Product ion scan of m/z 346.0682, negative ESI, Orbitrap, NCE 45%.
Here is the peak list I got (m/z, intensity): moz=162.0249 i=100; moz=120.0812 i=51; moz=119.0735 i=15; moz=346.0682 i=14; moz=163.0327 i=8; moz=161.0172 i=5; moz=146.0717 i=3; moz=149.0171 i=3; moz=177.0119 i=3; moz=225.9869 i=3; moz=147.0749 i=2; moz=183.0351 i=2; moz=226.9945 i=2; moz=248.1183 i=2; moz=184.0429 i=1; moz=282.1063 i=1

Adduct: [M-H]-
Neutral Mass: 347.0762
Precursor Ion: C16H16N3O2S2-
Fragments: 162.0249 C8H6N2S-; 120.0812 C8H10N-; 119.0735 C8H9N-
Formula: C16H17N3O2S2
Rdbe: 10
Groups: aniline nitrogen; sulfonamide; benzene ring; thiophene; pyrazole
Smiles: c1(-c2ccn[nH]2)cc(S(=O)(=O)Nc2ccc(CC)cc2)c(C)s1
